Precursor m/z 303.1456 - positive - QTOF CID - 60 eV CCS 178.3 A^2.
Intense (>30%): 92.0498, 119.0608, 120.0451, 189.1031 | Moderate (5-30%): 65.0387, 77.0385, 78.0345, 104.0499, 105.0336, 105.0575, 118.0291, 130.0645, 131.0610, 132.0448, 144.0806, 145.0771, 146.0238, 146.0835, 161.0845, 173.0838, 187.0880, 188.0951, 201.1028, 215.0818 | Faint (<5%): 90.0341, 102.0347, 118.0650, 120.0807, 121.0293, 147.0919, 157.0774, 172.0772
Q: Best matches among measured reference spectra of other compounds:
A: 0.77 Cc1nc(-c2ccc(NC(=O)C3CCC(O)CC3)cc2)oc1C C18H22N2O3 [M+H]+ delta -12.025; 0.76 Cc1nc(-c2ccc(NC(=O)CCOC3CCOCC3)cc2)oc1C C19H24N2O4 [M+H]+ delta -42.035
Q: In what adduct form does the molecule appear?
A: [M+H]+
Q: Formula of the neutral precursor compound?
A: C15H18N4O3
Q: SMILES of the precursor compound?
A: CNC(=O)NCC(=O)Nc1ccc(-c2nc(C)c(C)o2)cc1
